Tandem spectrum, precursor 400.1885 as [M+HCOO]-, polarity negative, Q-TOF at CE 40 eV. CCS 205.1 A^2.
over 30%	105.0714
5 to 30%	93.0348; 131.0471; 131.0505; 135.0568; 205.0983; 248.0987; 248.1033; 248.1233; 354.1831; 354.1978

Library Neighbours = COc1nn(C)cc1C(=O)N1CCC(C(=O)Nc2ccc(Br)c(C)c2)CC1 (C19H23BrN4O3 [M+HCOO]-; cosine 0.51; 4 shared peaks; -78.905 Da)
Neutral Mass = 355.1896
Candidate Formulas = C13H25N9OS (+0.1 ppm), C20H25N3O3 (+2.0 ppm), C18H27F2N3S (+2.6 ppm), C17H29ClF3NO (+3.7 ppm); 43 CHNOPSFCl formulas within 10 ppm
Formula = C20H25N3O3
Rdbe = 10
Smiles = Cc1ccccc1CC(=O)NCC1CC(c2nc(C3CC3)no2)CC1O
Name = N-{[(1R,2R,4S)-4-(3-cyclopropyl-1,2,4-oxadiazol-5-yl)-2-hydroxycyclopentyl]methyl}-2-(2-methylphenyl)acetamide
